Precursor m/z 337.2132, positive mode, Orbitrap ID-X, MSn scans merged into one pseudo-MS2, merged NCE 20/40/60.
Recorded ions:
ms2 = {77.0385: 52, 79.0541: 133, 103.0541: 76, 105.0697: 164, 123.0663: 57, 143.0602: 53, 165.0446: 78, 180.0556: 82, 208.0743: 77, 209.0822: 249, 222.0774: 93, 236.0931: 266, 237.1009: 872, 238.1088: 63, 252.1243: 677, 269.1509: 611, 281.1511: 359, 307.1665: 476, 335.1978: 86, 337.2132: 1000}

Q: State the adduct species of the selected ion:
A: [M+H]+
Q: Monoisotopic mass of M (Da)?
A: 336.2062
Q: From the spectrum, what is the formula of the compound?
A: C19H24N6
Q: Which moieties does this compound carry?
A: aniline nitrogen; benzene ring; piperidine; pyrazole; pyrimidine
Q: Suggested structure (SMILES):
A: C1CCCN(c2nc(Nc3ccc(C)cc3C)c3cnn(C)c3n2)C1
